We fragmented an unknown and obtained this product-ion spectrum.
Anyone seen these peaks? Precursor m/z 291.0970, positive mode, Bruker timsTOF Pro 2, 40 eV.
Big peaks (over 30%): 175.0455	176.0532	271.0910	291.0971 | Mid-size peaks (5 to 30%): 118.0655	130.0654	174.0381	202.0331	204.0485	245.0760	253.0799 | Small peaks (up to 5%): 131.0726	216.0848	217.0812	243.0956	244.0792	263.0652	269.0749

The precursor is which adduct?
[M+H]+
MolecularFormula:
C15H15FN2OS
Best-matching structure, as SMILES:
Cc1cnccc1-c1ccc(C(=O)N2CCC(F)C2)s1
